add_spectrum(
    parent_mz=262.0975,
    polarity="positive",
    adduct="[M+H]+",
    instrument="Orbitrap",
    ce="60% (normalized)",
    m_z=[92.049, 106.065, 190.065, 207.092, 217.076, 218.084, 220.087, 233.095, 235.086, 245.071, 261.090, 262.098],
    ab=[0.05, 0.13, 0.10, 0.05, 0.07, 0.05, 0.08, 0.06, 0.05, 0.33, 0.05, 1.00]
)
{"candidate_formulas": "C16H11N3O (0.0 ppm), C8H12F5N3O (+0.7 ppm), C8H15N5O3S (+2.5 ppm); 9 CHNOPSFCl formulas within 5 ppm", "formula": "C16H11N3O", "fragments": "245.071 C16H9N2O+; 233.095 C15H11N3+; 217.076 C15H9N2+", "class": "Phenoxazines", "smiles": "N=c1cc2oc3cc(N)ccc3nc-2c2ccccc12", "name": "9-amino-5-imino-5h-benzo[a]phenoxazine"}
